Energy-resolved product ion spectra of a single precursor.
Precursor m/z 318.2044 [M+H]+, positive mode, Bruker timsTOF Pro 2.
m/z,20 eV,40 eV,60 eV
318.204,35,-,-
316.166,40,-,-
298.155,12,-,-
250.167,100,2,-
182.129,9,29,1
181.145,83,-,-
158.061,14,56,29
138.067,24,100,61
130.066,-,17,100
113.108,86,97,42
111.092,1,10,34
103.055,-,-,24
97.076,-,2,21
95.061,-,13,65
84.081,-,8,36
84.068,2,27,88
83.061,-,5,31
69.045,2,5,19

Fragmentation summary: 250.167 C12H20N5O+, 182.129 C9H16N3O+, 181.145 C9H17N4+, 138.067 C6H8N3O+, 113.108 C6H13N2+, 111.092 C6H11N2+, 97.076 C5H9N2+, 95.061 C5H7N2+. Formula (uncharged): C15H23N7O. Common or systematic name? 4-ethyl-3-(1H-imidazol-2-yl)-N-[2-(1H-pyrazol-1-yl)ethyl]piperazine-1-carboxamide. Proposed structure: CCN1CCN(C(=O)NCCn2cccn2)CC1c1ncc[nH]1.
